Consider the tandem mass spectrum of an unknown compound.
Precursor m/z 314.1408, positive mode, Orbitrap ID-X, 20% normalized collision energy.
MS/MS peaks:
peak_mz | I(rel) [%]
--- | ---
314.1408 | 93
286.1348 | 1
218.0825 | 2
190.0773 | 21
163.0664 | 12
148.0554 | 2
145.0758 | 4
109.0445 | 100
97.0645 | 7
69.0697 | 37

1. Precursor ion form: [M+H]+
2. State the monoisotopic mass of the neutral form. 313.1339
3. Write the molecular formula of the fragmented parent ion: C16H17FN5O+
4. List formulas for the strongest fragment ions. 109.0445 C7H6F+, 69.0697 C5H9+
5. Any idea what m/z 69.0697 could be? C5H9+
6. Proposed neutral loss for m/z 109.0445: C9H11N5O
7. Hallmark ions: 109.0445 = fluorobenzyl
8. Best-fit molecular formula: C16H16FN5O
9. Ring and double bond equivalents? 11
10. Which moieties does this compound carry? benzene ring, aryl fluoride
11. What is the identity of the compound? 5-CYCLOPENTYL-3-{1-[(3-FLUOROPHENYL)METHYL]-1H-1,2,3-TRIAZOL-4-YL}-1,2,4-OXADIAZOLE
12. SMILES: Fc1cccc(Cn2cc(-c3noc(C4CCCC4)n3)nn2)c1
